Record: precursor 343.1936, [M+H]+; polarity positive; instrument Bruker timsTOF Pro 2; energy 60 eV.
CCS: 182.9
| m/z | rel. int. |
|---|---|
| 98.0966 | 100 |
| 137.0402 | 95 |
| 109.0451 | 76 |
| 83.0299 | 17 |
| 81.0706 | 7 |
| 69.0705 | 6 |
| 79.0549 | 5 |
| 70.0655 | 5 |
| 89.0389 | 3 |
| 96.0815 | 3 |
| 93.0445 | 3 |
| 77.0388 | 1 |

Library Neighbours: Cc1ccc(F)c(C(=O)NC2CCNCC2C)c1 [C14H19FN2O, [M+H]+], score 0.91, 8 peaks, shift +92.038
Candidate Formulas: C21H27ClN2 (+0.1 ppm), C19H23FN4O (+2.1 ppm), C15H31FO5S (-3.8 ppm), C15H32Cl2N2O2 (+6.5 ppm); 42 CHNOPSFCl formulas within 10 ppm
Formula: C19H23FN4O
Diagnostic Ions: 109.0451 = fluorobenzyl
Smiles: Cc1ccc(F)c(C(=O)N(Cc2cncnc2)C2CCCNCC2)c1
Name: N-(azepan-4-yl)-2-fluoro-5-methyl-N-[(pyrimidin-5-yl)methyl]benzamide
